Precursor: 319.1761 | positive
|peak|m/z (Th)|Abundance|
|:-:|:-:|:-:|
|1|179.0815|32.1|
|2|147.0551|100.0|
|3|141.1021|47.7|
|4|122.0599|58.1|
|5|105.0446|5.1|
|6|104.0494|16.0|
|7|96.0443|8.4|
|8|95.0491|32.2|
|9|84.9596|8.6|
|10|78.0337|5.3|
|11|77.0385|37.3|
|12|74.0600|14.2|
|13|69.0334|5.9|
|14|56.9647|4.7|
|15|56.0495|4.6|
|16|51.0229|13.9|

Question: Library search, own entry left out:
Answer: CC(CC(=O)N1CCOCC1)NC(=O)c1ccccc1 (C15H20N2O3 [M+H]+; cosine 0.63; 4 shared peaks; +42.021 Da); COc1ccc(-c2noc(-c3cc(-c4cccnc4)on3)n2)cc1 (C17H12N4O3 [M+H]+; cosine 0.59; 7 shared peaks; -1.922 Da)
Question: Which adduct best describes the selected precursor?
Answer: [M+H]+
Question: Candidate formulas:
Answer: C16H22N4O3 (-1.2 ppm), C8H24ClFN8O2 (-2.1 ppm), C9H19FN10O2 (+3.7 ppm); 15 CHNOPSFCl formulas within 5 ppm
Question: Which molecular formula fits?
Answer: C16H22N4O3
Question: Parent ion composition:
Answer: C16H23N4O3+
Question: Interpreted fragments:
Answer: 147.0551 C8H7N2O+, 141.1021 C7H13N2O+, 122.0599 C7H8NO+
Question: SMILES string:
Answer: COCCc1ccnc(NC(=O)N2CC(NC(=O)C3CC3)C2)c1
Question: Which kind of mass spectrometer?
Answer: Orbitrap ID-X, MSn scans merged into one pseudo-MS2
Question: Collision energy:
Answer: NCE 15/20/30/40/60 merged
